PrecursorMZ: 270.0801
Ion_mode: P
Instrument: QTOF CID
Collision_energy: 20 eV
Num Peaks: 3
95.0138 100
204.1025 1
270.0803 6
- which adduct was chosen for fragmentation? [M+H]+
- What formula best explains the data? C12H15NO4S
- Deduced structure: O=C(c1ccoc1)N(C1CC1)C1CCS(=O)(=O)C1
